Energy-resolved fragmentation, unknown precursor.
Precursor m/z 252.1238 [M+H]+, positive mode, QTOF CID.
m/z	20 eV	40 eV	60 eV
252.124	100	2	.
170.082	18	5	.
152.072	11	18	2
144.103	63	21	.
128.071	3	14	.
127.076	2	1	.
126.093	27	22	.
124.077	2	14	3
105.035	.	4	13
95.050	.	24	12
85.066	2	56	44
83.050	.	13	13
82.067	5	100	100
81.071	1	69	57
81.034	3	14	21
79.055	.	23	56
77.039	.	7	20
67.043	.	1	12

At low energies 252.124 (C13H18NO4+) dominates the spectrum; 82.067 (C5H8N+) does so at high energies.
Question: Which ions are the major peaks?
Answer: 170.082 C8H12NO3+; 152.072 C8H10NO2+; 144.103 C7H14NO2+; 128.071 C6H10NO2+; 126.093 C7H12NO+; 124.077 C7H10NO+; 105.035 C7H5O+; 95.050 C6H7O+
Question: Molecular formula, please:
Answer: C13H17NO4
Question: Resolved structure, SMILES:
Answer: OC(=O)CC1CCN(C(=O)Cc2ccoc2)CC1
